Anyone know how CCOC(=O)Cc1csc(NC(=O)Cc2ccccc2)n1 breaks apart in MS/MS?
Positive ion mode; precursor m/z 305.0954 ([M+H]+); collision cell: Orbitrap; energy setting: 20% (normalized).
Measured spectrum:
91.0543 2 C7H7+
113.0168 10 C4H5N2S+
123.0262 3
159.0223 6 C5H7N2O2S+
187.0536 100 C7H11N2O2S+
231.0589 34 C12H11N2OS+
305.0958 66 C15H17N2O3S+
